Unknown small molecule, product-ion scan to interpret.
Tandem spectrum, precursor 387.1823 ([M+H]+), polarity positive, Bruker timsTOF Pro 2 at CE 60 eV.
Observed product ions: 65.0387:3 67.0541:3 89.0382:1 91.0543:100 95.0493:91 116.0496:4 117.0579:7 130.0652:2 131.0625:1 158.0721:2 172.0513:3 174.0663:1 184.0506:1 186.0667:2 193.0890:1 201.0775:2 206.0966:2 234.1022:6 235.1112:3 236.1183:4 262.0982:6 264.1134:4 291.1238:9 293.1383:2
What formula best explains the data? C23H22N4O2
Groups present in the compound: amide, benzene ring, pyridine, furan, pyrazole
Canonical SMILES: Cc1ccc(CN(C)C(=O)c2cn(Cc3ccccc3)nc2-c2cccnc2)o1
